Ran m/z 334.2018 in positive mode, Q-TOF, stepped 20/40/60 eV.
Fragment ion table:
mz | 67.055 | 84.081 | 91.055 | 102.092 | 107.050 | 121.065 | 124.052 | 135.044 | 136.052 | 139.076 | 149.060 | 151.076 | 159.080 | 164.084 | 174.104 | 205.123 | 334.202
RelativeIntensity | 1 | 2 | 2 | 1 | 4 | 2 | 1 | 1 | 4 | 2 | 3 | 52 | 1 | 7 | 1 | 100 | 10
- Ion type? [M+H]+
- Assigned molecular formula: C19H27NO4
- Which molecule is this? 1-[1-(3,4-dimethoxyphenyl)cyclopentanecarbonyl]piperidin-4-ol
- Proposed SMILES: c1(C2(C(=O)N3CCC(O)CC3)CCCC2)ccc(OC)c(OC)c1
